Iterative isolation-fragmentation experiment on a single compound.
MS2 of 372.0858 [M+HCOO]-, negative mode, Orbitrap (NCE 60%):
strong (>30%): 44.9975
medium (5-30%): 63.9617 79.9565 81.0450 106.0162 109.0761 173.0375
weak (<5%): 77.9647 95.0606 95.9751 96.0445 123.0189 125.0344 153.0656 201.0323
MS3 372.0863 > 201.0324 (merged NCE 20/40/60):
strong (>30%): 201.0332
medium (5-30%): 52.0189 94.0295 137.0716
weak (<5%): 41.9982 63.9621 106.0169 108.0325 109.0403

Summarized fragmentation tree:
C14H18N3O7S- -(C7H9NO4)-> C7H9N2O3S-
- Molecular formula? C13H17N3O5S
- What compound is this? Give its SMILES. CCN1C=C(C(=O)OCc2c(C)noc2C)C(C)=NS1(=O)=O
- Proper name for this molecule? (3,5-DIMETHYL-4-ISOXAZOLYL)METHYL 2-ETHYL-5-METHYL-2H-1,2,6-THIADIAZINE-4-CARBOXYLATE 1,1-DIOXIDE
